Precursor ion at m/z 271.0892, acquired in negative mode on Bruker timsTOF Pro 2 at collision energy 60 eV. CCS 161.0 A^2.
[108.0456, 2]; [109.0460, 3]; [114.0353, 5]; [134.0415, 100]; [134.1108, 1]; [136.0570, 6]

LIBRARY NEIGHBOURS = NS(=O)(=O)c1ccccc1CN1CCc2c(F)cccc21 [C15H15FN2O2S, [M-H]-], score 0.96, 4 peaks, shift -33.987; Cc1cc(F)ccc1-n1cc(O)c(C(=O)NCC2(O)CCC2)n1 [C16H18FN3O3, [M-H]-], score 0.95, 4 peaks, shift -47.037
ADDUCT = [M-H]-
FORMULA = C15H13FN2O2
FRAGMENTS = 136.0570 C8H7FN-; 134.0415 C8H5FN-; 114.0353 C8H4N-; 109.0460 C7H6F-
SMILES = Cc1cc(=O)c(C(=O)N2CCc3ccc(F)cc32)c[nH]1
NAME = 5-(6-fluoro-2,3-dihydro-1H-indole-1-carbonyl)-2-methyl-1,4-dihydropyridin-4-one
